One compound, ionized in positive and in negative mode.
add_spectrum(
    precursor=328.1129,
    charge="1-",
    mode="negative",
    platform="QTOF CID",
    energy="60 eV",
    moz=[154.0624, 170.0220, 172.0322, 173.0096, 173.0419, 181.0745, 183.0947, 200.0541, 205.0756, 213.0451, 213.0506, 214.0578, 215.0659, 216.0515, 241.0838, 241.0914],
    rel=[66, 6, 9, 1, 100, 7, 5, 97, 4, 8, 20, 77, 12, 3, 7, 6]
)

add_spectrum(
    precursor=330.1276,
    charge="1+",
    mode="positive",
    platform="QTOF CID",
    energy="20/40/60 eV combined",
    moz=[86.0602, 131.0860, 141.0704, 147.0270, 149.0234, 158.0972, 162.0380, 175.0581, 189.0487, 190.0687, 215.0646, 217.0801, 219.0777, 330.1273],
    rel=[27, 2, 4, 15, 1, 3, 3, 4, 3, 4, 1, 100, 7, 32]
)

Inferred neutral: 329.1202 from 328.1129 as [M-H]-, 329.1203 from 330.1276 as [M+H]+
1. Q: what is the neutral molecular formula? C17H19N3O2S
2. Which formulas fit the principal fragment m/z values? from the [M-H]- precursor, 215.0659 C12H11N2S-, 214.0578 C12H10N2S-, 213.0506 C12H9N2S-, 200.0541 C12H10NS-
3. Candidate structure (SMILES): O=C(Nc1nc(-c2ccc3c(c2)CCC3)cs1)C1COCCN1
